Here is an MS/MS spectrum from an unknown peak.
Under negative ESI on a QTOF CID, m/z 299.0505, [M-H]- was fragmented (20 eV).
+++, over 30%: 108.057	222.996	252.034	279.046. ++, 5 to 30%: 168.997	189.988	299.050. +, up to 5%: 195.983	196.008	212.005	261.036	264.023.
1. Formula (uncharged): C12H11ClF2N4O
2. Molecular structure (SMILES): CC(C)(NC(=O)c1cc(F)c(Cl)cc1F)c1nnc[nH]1
